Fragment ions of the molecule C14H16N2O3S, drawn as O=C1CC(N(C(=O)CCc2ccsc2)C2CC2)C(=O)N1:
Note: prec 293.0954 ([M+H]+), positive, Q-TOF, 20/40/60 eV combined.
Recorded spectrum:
97.0116	100	C5H5S+
155.0823	71	C7H11N2O2+
111.0272	64	C6H7S+
139.0218	21	C7H7OS+
127.0872	7	C6H11N2O+
98.0243	4	C4H4NO2+
77.0397	4
113.0718	3	C5H9N2O+
110.0609	3	C6H8NO+
